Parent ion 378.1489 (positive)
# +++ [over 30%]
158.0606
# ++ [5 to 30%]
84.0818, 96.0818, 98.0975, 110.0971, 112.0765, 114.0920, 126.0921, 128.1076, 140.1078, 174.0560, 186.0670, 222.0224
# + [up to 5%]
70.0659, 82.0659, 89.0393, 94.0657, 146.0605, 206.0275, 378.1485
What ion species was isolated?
[M+H]+
Which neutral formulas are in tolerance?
C18H23N3O4S (+1.8 ppm), C15H22ClF2N5O2 (-3.7 ppm), C16H22F3N3O2S (+8.3 ppm); 99 CHNOPSFCl formulas within 10 ppm
What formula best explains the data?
C18H23N3O4S
Report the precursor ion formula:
C18H24N3O4S+
Structure, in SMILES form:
O=S(=O)(NCC1CN(C2CC2)CCO1)c1ccc(-c2coc(C)n2)cc1
What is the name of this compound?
N-[(4-cyclopropylmorpholin-2-yl)methyl]-4-(2-methyl-1,3-oxazol-4-yl)benzene-1-sulfonamide
Instrument:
Bruker timsTOF Pro 2
Energy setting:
40 eV
CCS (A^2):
196.8
